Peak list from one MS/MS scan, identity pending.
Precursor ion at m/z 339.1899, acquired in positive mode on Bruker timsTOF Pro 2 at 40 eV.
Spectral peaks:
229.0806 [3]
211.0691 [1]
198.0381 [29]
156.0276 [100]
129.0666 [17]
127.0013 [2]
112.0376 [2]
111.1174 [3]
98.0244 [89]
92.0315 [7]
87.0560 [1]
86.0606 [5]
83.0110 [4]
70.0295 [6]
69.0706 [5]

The [M+H]+ assignment implies a neutral mass of 339.1899 - 1.0073 = 338.1826 Da.
Elemental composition C15H25F3N2O3 (+2.7 ppm, RDBE 3), picked from 38 formulas within 10 ppm.
Identify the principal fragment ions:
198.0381 C6H7F3NO3+, loss of C9H19N
156.0276 C4H5F3NO2+, loss of C11H21NO
129.0666 C5H9N2O2+, loss of C10H17F3O
92.0315 C3H4F2N+, loss of C12H22FNO3
86.0606 C4H8NO+, loss of C11H18F3NO2
70.0295 C3H4NO+, loss of C12H22F3NO2
69.0706 C5H9+, loss of C10H17F3N2O3
Spectrum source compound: CN(C(=O)CCNC(=O)OCC(F)(F)F)C1CCCCCCC1, C15H25F3N2O3.
